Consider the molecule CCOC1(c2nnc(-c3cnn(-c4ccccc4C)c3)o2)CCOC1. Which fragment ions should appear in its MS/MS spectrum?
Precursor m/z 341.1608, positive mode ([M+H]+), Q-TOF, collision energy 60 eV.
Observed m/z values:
LARGE: [182.0721 / 155.0613 [C10H7N2+]]
MEDIUM: [185.0724 / 157.0753 [C10H9N2+] / 131.0614 / 130.0656 / 129.0579 / 87.0446 [C4H7O2+]]
